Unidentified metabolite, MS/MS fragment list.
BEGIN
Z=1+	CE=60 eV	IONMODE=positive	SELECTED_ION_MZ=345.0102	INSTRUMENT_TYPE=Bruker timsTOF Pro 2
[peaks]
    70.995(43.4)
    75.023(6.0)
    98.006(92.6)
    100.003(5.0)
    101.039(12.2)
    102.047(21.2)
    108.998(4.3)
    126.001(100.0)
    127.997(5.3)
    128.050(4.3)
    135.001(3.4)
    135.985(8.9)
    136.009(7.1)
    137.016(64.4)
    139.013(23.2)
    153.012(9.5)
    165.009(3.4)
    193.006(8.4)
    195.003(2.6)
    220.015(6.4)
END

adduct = [M+H]+
neutral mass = 344.0022
precursor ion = C16H10ClN2O3S+
formula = C16H9ClN2O3S
smiles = Cc1cc(=O)oc2cc(Oc3ncnc4ccsc34)c(Cl)cc12
